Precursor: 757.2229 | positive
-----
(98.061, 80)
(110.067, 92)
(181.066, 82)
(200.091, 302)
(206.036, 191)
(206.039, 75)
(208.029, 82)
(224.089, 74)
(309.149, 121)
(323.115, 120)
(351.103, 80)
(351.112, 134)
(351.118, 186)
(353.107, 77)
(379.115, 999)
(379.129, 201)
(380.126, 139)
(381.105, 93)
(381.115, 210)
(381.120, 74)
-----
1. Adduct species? [2M+H]+
2. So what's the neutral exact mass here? 378.1095
3. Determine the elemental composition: C17H19ClN4O4
4. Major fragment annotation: 98.061 C5H8NO+
5. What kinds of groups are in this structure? carboxylic acid; amide; benzene ring; morpholine; aryl chloride
6. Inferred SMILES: CCc1c(C(=O)N2CCOC(CC(=O)O)C2)nnn1-c1cccc(Cl)c1
7. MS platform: Bruker timsTOF Pro 2
8. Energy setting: 40 eV
9. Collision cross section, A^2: 265.2
